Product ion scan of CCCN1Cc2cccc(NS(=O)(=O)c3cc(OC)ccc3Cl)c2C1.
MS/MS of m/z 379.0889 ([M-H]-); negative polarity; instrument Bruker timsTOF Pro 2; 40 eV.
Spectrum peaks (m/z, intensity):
125.988 406
174.115 99
175.124 999
190.960 78
204.973 91
207.069 163
220.065 104
221.072 222
235.088 243
257.048 387
264.125 94
283.017 142
285.035 98
315.127 149
326.076 240
328.089 746
335.026 112
377.077 96
379.091 987
Collision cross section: 188.1
